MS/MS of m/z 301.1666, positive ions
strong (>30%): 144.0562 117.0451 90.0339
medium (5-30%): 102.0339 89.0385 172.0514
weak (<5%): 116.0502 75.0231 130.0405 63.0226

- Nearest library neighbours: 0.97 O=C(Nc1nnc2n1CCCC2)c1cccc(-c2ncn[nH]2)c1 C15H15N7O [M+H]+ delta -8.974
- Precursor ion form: [M+H]+
- Monoisotopic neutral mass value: 300.1586
- Formula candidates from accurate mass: C16H20N4O2 (+2.3 ppm), C14H25N2O3P (-3.2 ppm), C11H26FN2O4P (-7.0 ppm); 25 CHNOPSFCl formulas within 10 ppm
- So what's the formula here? C16H20N4O2
- Write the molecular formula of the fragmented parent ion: C16H21N4O2+
- Assign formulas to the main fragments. 172.0514 C9H6N3O+, 144.0562 C8H6N3+, 102.0339 C7H4N+, 90.0339 C6H4N+, 89.0385 C7H5+
- Proposed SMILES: COC1CN(C(=O)c2cccc(-c3ncn[nH]3)c2)CCC1C
- Instrument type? Bruker timsTOF Pro 2
- Which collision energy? 60 eV
- CCS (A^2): 171.4
